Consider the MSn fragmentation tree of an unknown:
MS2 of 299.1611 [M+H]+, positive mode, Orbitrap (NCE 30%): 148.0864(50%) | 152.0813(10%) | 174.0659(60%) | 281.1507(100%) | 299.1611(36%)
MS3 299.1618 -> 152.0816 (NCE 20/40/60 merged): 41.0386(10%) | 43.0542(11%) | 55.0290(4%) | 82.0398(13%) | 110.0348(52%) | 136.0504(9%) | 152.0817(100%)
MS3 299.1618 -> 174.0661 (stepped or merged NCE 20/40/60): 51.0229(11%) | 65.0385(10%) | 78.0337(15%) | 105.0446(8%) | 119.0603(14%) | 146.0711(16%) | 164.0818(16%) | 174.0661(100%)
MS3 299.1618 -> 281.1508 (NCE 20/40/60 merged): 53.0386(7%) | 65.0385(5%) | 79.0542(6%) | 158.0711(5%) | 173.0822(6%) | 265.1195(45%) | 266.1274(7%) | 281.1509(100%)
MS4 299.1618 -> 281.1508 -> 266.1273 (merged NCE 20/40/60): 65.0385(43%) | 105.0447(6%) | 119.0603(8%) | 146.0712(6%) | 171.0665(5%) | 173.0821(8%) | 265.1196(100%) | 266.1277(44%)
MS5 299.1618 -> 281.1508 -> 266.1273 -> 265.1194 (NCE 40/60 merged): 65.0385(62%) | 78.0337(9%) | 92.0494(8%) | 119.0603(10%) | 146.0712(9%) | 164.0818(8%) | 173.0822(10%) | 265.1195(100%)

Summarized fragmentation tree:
C15H19N6O+ -(C8H9N3)-> C7H10N3O+
C15H19N6O+ -(C6H11N3)-> C9H8N3O+
C15H19N6O+ -(H2O)-> C15H17N6+ -(CH3)-> C14H14N6+ -(H)-> C14H13N6+
FORMULA: C15H18N6O
SMILES: c1(NC(=O)c2cnc3c(c2)c(C)nn3C)cc(C(C)C)[nH]n1
